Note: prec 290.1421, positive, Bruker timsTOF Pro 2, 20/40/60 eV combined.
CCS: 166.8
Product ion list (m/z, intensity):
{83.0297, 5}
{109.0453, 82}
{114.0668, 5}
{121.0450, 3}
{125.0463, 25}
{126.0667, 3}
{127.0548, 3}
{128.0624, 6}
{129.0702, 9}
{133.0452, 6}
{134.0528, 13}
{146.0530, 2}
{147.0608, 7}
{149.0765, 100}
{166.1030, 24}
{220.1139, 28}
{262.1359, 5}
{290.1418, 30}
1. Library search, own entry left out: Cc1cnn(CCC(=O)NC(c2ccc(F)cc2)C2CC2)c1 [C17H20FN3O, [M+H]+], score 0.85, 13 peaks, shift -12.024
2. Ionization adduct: [M+H]+
3. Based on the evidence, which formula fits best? C14H16FN5O
4. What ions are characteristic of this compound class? 109.0453 = fluorobenzyl
5. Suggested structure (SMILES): O=C(CCc1nn[nH]n1)N1CCCC1c1cccc(F)c1
